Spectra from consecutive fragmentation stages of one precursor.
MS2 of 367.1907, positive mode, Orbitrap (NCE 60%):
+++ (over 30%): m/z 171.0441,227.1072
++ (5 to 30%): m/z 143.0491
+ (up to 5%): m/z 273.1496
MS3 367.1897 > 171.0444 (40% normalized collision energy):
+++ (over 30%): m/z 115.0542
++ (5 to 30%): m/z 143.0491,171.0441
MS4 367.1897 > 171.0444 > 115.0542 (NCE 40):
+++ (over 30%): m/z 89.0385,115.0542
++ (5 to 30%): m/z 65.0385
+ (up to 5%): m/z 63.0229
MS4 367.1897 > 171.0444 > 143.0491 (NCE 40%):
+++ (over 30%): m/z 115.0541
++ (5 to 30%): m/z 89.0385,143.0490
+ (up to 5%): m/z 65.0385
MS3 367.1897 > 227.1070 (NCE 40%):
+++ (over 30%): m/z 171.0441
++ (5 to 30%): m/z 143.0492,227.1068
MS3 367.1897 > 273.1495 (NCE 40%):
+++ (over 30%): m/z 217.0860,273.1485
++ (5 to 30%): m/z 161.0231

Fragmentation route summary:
C23H27O4+ -(C12H20O2)-> C11H7O2+ -(C2O2)-> C9H7+
C23H27O4+ -(C12H20O2)-> C11H7O2+ -(CO)-> C10H7O+
C23H27O4+ -(C8H12O2)-> C15H15O2+
C23H27O4+ -(C6H6O)-> C17H21O3+
{"adduct": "[M+H]+", "formula": "C23H26O4", "class": "Benzopyrans / 1-benzopyrans", "smiles": "CC1(C)CC(=O)C(C2C3=C(CC(C)(C)CC3=O)Oc3ccccc32)C(=O)C1"}
